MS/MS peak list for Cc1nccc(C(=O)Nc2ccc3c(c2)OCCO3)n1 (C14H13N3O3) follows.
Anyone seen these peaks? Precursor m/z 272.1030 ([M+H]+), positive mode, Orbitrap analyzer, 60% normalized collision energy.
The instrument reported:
42.034 = 0.11
55.018 = 0.05
66.034 = 0.24
70.029 = 0.05
79.018 = 0.08 (C5H3O+)
79.054 = 0.04 (C6H7+)
93.045 = 1.00 (C5H5N2+)
94.052 = 0.19 (C5H6N2+)
95.036 = 0.22 (C5H5NO+)
95.049 = 0.06 (C6H7O+)
107.013 = 0.83 (C6H3O2+)
125.023 = 0.04
147.055 = 0.07
151.063 = 0.10 (C8H9NO2+)
153.055 = 0.08
163.050 = 0.13
175.051 = 0.05
214.050 = 0.04
254.093 = 0.05 (C14H12N3O2+)
